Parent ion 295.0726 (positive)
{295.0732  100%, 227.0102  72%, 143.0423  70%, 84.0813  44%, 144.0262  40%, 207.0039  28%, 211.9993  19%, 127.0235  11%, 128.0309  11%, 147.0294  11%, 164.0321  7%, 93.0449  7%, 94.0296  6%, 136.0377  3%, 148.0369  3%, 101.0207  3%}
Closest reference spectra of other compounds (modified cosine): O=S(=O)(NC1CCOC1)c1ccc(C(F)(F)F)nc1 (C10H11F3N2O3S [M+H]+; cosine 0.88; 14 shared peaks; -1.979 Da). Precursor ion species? [M+H]+. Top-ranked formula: C11H13F3N2O2S. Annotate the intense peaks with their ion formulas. 227.0102 C6H6F3N2O2S+, 211.9993 C6H5F3NO2S+, 207.0039 C6H5F2N2O2S+, 128.0309 C6H4F2N+, 84.0813 C5H10N+. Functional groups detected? sulfonamide, pyridine, trifluoromethyl. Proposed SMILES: CC1CC(NS(=O)(=O)c2ccc(C(F)(F)F)nc2)C1. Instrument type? Bruker timsTOF Pro 2. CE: 20/40/60 eV combined. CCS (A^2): 163.3.
